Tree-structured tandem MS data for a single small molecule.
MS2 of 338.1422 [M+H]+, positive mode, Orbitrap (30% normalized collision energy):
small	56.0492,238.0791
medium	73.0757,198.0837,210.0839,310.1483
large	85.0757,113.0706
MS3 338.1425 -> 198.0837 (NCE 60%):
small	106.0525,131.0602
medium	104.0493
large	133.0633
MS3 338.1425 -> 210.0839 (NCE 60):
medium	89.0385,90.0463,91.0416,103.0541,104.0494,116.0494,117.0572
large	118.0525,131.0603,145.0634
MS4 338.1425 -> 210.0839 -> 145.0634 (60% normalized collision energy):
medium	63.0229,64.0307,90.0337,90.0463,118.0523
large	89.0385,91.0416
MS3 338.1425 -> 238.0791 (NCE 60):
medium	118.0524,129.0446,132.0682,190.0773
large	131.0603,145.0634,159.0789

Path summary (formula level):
C15H18F2N5O2+ -(C6H8N2O2)-> C9H10F2N3+
C15H18F2N5O2+ -(C5H8N2O2)-> C10H10F2N3+ -(C2H3F2)-> C8H7N3+
C15H18F2N5O2+ -(C4H8N2O)-> C11H10F2N3O+
{"formula": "C15H17F2N5O2", "smiles": "c1cccc2c1c(NC(=O)CN1CCNC(=O)C1)nn2CC(F)F", "name": "N-[1-(2,2-difluoroethyl)-1H-indazol-3-yl]-2-(3-oxopiperazin-1-yl)acetamide"}
